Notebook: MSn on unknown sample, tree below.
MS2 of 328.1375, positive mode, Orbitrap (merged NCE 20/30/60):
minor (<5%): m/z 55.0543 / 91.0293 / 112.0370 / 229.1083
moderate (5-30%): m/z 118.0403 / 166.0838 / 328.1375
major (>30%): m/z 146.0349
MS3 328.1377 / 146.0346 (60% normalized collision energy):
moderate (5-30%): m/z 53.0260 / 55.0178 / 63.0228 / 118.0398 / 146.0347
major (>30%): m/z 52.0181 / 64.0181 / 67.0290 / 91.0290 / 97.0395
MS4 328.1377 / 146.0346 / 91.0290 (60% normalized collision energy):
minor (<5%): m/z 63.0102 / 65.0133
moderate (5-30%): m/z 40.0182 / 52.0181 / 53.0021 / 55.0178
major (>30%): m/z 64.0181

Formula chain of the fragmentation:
C14H17F3N5O+, minus C7H13F3N2 gives C7H4N3O+, minus C2HNO gives C5H3N2+
Adduct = [M+H]+
Formula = C14H16F3N5O
Smiles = O=C(NC1CCN(CC(F)(F)F)CC1)c1cnn2ccncc12
